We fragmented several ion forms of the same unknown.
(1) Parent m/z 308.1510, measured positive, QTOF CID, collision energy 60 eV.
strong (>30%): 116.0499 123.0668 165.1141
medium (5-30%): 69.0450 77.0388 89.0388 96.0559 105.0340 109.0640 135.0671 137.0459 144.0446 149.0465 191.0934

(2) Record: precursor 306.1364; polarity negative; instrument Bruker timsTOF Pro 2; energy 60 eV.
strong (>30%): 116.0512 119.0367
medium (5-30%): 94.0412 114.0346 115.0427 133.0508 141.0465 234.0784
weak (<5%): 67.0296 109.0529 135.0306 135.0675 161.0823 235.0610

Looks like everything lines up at 307.1437 from 308.1510 as [M+H]+; 307.1437 from 306.1364 as [M-H]- neutral.
formula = C17H17N5O
fragments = from the [M+H]+ precursor, 165.1141 C8H13N4+; 149.0465 C6H5N4O+; 144.0446 C9H6NO+; 123.0668 C5H7N4+; 116.0499 C8H6N+
smiles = O=C(Nc1cncnc1N1CCCC1)c1cccc2cc[nH]c12
